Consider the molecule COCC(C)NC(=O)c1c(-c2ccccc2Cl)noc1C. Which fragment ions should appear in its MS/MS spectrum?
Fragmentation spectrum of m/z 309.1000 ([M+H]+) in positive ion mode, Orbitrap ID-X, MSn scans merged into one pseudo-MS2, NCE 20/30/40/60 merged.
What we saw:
strong (>30%): 75.023 [C6H3+] 122.999 150.010 [C8H5ClN+] 178.005 [C9H5ClNO+] 277.074 [C14H14ClN2O2+]
medium (5-30%): 43.018 [C2H3O+] 111.000 [C6H4Cl+] 129.010 139.006 177.021 [C9H6ClN2+] 219.032 [C11H8ClN2O+] 220.016 [C11H7ClNO2+]
